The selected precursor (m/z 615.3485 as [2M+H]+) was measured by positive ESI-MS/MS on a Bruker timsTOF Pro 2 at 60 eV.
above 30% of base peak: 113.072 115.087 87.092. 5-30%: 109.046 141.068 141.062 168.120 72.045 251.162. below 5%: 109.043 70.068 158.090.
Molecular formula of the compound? C16H22FN3O2
Elucidated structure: CC1CN(C(=O)NCC(C)(C)c2cccc(F)c2)CC(=O)N1
